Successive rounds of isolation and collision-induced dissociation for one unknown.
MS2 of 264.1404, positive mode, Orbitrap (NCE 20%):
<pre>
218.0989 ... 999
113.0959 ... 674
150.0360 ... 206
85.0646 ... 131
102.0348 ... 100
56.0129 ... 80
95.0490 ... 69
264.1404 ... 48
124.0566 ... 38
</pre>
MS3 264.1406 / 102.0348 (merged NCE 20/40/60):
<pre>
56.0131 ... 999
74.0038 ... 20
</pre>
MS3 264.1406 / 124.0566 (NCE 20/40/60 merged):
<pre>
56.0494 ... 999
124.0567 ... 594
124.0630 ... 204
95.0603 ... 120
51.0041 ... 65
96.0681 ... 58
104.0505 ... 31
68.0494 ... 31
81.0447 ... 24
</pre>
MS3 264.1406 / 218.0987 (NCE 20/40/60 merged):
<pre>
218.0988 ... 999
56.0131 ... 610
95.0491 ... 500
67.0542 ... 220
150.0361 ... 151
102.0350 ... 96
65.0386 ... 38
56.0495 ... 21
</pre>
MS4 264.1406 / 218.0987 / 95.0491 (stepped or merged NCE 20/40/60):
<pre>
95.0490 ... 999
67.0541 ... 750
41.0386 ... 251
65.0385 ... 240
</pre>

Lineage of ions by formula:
C12H20F2NO3+, minus C8H15FO2 gives C4H5FNO+
C12H20F2NO3+, minus C8H12O2 gives C4H8F2NO+
C12H20F2NO3+, minus C2H6O gives C10H14F2NO2+, minus C4H7F2NO gives C6H7O+
{"adduct": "[M+H]+", "formula": "C12H19F2NO3", "smiles": "C1C(OC(F)F)CN1C(=O)C1(OCC)CCCC1"}
